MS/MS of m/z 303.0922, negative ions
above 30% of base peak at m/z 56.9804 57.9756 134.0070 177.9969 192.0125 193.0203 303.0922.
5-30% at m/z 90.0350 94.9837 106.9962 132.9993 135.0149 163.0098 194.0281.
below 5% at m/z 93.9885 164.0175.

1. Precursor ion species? [M-H]-
2. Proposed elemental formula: C14H16N4O2S
3. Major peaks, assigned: 194.0281 C9H8NO2S-, 193.0203 C9H7NO2S-, 192.0125 C9H6NO2S-, 177.9969 C8H4NO2S-, 134.0070 C7H4NS-
4. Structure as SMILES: COC(=O)c1cc2cc(CNCCn3ccnc3)sc2[nH]1
5. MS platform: Orbitrap ID-X, MSn scans merged into one pseudo-MS2
6. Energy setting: stepped or merged NCE 20/40/45/60
